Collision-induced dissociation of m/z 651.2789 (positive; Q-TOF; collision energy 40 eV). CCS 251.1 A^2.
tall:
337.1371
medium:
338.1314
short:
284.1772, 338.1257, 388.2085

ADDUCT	[2M+Na]+
NEUTRAL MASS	314.1453
FORMULA	C18H22N2OS
PRECURSOR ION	C36H44N4NaO2S2+
